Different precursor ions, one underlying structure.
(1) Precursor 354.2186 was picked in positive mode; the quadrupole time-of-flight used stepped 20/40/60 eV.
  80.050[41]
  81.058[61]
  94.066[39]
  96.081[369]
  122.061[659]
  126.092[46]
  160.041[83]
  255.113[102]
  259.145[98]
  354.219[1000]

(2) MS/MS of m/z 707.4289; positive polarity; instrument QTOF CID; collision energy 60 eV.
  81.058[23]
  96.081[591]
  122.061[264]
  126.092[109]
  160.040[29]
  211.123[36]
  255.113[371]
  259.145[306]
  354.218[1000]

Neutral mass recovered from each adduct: 353.2113 from 354.2186 as [M+H]+, 353.2108 from 707.4289 as [2M+H]+.
{"formula": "C21H27N3O2", "fragments": "from the [2M+H]+ precursor, 354.218 C21H28N3O2+; 259.145 C15H19N2O2+; 255.113 C15H15N2O2+; 122.061 C7H8NO+; 96.081 C6H10N+", "smiles": "Cc1cc(C(=O)N2CCCC(C)C2)ccc1NC(=O)c1ccc(C)n1C"}
